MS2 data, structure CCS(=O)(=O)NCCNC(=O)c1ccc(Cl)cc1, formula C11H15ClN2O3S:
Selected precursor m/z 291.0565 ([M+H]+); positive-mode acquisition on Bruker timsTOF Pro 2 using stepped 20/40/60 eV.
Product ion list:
ABUNDANT, >30%: 138.9952	111.0000
LESS ABUNDANT, 5-30%: 75.0228	182.0370
LOW ABUNDANCE, <5%: 291.0566	74.0152
